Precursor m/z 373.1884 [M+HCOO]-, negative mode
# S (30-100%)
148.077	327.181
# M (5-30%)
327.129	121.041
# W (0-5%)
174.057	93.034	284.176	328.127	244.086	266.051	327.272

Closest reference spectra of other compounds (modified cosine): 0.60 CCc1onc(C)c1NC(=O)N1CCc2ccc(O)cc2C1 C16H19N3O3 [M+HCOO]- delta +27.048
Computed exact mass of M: 328.1899
Predicted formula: C18H24N4O2
Which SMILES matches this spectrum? Cc1nn(C)c(C)c1CCNC(=O)NC1c2ccccc2OC1C
Which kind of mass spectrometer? Bruker timsTOF Pro 2
CE: 20 eV
Collision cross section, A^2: 200.7
